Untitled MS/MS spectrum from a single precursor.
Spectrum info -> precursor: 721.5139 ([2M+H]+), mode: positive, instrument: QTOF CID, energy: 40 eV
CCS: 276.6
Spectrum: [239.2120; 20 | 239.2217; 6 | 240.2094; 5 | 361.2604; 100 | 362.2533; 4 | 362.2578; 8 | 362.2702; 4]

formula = C20H32N4O2
smiles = CC1CN(C(=O)CCc2c[nH]cn2)CC1CNC(=O)CC1CCCCC1
